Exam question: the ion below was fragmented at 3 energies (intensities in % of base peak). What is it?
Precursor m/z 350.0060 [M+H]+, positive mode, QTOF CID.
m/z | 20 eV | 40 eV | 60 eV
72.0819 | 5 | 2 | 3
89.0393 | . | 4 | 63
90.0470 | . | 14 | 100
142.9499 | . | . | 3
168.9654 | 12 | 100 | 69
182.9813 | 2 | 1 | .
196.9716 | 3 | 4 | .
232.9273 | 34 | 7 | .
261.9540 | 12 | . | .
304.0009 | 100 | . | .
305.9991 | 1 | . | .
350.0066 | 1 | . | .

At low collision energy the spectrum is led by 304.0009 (C11H15BrNO2S+); at high energy, 90.0470 (C7H6+) takes over.
Question: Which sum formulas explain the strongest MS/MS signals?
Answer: 304.0009 C11H15BrNO2S+, 261.9540 C8H9BrNO2S+, 232.9273 C7H6BrO2S+, 168.9654 C7H6Br+, 90.0470 C7H6+, 89.0393 C7H5+
Question: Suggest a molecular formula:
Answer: C12H16BrNO4S
Question: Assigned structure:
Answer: c1ccc(S(=O)(=O)N(CCC)CC(=O)O)c(Br)c1C
